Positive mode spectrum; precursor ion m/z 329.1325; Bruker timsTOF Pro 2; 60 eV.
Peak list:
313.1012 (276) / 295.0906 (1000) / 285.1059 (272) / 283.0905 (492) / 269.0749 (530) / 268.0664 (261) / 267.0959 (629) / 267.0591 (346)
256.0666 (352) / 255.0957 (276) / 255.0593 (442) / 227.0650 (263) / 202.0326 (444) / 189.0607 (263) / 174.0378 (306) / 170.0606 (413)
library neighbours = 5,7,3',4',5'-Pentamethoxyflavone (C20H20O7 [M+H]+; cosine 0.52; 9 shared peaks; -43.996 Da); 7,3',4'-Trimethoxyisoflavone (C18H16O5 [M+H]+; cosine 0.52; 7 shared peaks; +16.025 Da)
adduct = [M+H]+
formula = C18H20N2O2S
fragments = 295.0906 C17H15N2OS+, 283.0905 C16H15N2OS+, 269.0749 C15H13N2OS+, 267.0959 C16H15N2S+, 255.0593 C14H11N2OS+
smiles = C1CC(c2nc(-c3ccc4c(c3)C(C)(C)C(=O)N4)cs2)CCO1
